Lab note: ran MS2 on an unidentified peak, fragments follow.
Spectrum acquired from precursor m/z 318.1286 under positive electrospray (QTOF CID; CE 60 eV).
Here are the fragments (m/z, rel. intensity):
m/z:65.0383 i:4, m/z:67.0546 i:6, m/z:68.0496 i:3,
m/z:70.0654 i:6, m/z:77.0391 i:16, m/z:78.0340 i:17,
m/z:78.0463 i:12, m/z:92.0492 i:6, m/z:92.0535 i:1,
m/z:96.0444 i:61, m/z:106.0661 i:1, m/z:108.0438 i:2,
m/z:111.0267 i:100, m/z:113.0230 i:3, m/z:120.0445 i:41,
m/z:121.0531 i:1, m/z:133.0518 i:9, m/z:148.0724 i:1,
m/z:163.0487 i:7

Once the [M+H]+ adduct is accounted for, M = 318.1286 - 1.0073 = 317.1213 Da.
Accurate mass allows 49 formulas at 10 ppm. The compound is C16H19N3O2S (+4.8 ppm, 9 rings plus double bonds).
Candidate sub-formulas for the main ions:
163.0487 C8H7N2O2+, loss of C8H13NS
133.0518 C8H7NO+, loss of C8H13N2OS
120.0445 C7H6NO+, loss of C9H14N2OS
111.0267 C6H7S+, loss of C10H13N3O2
96.0444 C5H6NO+, loss of C11H14N2OS
92.0492 C6H6N+, loss of C10H14N2O2S
78.0340 C5H4N+, loss of C11H16N2O2S
70.0654 C4H8N+, loss of C12H12N2O2S; pyrrolinium (proline/pyrrolidine immonium)
Here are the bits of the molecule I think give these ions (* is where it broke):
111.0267 *Cc1ccc(C)s1
96.0444 *Oc1cccnc1
78.0340 *c1cccnc1
70.0654 *C1CCN(*)C1
Output: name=N-[(5-methylthiophen-2-yl)methyl]-3-(pyridin-3-yloxy)pyrrolidine-1-carboxamide; formula=C16H19N3O2S; smiles=Cc1ccc(CNC(=O)N2CCC(Oc3cccnc3)C2)s1
